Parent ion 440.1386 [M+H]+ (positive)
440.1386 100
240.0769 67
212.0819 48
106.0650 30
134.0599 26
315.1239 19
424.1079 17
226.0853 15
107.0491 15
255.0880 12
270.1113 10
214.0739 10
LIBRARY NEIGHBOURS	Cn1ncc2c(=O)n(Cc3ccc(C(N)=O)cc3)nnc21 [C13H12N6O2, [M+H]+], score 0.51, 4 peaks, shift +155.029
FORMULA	C21H21N5O4S
SMILES	COc1ccc(-c2cnc3ccc(NCc4ccc(S(N)(=O)=O)cc4)nn23)cc1OC
NAME	IRAK inhibitor 3
INSTRUMENT	Orbitrap ID-X, MSn scans merged into one pseudo-MS2
COLLISION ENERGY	stepped or merged NCE 20/40/60
